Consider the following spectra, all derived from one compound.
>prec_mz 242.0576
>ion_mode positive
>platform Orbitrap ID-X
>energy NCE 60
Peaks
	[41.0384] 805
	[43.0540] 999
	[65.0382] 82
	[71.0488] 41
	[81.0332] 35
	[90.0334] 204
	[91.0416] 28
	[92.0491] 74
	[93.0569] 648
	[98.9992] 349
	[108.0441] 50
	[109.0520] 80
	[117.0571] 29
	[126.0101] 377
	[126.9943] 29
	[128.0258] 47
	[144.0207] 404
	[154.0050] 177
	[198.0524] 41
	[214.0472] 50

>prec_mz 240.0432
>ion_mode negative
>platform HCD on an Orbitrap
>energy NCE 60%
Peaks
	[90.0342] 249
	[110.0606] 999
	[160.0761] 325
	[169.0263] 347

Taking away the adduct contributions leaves 241.0503 from 242.0576 as [M+H]+, 241.0505 from 240.0432 as [M-H]-.
- What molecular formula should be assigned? C11H12ClNO3
- Fragmentation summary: from the [M-H]- precursor, 160.0761 C10H10NO-, 110.0606 C6H8NO-
- Structure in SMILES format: CC(C)C(=O)Nc1ccc(Cl)c(C(=O)O)c1
